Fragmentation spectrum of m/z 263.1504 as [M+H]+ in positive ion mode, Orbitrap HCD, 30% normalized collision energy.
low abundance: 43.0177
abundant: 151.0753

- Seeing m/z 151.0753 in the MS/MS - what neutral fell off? C4H8N4
- Deduce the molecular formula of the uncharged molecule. C13H18N4O2
- Groups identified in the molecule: amide; furan
- Give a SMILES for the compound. Cc1oc(C(C)C)cc1C(=O)N(C)Cc1ncn[nH]1
